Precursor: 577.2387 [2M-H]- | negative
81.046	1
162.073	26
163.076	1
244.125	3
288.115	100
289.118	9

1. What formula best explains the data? C15H16FN3O2
2. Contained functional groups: carboxylic acid, aniline nitrogen, benzene ring, imidazole, aryl fluoride
3. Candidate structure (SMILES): Cn1ccnc1CN1CC(C(=O)O)Cc2cc(F)ccc21
4. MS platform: Bruker timsTOF Pro 2
5. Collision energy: stepped 20/40/60 eV
6. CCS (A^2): 228.2
